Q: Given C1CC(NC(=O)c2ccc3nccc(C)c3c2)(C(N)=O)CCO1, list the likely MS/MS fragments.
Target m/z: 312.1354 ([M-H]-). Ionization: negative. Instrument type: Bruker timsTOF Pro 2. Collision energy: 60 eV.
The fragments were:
130.0658	13	C9H8N-
142.0677	100	C10H8N-
167.0606	10	C11H7N2-
169.0781	10	C11H9N2-
183.0925	11	C12H11N2-
183.1052	10
184.0760	47
207.0557	8	C13H7N2O-
211.0875	3	C13H11N2O-
221.1008	5
CCS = 178.1
